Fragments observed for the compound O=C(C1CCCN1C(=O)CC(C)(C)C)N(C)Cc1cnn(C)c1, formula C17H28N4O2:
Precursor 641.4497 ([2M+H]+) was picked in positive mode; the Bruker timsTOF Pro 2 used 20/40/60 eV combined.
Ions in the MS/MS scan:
70.0650 71 C4H8N+
95.0606 999 C5H7N2+
141.1030 74 C7H13N2O+
168.1381 94 C10H18NO+
176.1444 184
196.1336 369 C11H18NO2+
321.2291 595 C17H29N4O2+
